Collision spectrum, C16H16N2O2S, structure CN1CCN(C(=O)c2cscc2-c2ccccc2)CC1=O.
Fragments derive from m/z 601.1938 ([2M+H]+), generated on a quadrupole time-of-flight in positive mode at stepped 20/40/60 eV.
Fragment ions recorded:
187.0215, 989 = C11H7OS+; 230.0633, 28 = C13H12NOS+; 244.0790, 71 = C14H14NOS+; 301.1008, 1000 = C16H17N2O2S+
CCS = 233.8
